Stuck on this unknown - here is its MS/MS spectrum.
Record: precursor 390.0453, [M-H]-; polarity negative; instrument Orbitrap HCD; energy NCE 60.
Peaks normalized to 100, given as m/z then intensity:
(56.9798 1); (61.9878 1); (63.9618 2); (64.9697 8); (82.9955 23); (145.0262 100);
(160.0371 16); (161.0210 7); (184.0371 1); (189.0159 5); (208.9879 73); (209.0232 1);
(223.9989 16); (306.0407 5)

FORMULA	C16H16F3NO3S2
SMILES	O=S(=O)(NCC(O)(c1cccs1)C1CC1)c1cccc(C(F)(F)F)c1
